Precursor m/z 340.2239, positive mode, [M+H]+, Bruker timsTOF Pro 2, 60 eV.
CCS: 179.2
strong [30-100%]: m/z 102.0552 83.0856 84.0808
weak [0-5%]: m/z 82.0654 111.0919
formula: C17H29N3O4
smiles: COC(=O)N(C)CC(=O)NC1CCN(C(=O)C2CCCCC2)CC1
